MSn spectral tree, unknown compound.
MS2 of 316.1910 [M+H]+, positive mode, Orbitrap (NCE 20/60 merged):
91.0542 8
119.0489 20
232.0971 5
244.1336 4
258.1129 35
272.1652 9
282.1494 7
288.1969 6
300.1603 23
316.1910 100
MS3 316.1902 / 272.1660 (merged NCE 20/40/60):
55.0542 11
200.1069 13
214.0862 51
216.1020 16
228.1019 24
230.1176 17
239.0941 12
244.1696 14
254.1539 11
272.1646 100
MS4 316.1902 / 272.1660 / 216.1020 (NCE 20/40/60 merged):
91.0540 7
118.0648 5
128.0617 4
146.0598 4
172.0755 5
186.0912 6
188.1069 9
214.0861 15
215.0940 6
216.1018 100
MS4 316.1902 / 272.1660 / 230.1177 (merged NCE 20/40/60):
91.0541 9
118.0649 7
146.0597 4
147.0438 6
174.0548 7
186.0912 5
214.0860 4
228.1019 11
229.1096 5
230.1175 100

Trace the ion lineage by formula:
C19H26NO3+, minus C2H4O gives C17H22NO2+, minus C4H8 gives C13H14NO2+
C19H26NO3+, minus C2H4O gives C17H22NO2+, minus C3H6 gives C14H16NO2+
What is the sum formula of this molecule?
C19H25NO3
Connectivity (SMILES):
COc1cc2c(cc1OC)C1=CC(=O)C(CC(C)C)CN1CC2
